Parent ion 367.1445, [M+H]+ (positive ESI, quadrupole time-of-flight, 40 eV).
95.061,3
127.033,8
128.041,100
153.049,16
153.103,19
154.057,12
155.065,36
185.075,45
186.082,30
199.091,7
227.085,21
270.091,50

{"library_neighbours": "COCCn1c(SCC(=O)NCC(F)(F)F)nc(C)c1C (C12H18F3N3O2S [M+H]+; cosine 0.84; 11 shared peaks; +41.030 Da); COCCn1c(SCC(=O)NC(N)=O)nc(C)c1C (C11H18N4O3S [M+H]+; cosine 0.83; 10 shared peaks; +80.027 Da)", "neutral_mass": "366.1362", "formula": "C16H22N4O4S", "precursor_ion": "C16H23N4O4S+", "smiles": "COCCn1c(SCC(=O)NC(=O)NCc2ccco2)nc(C)c1C"}
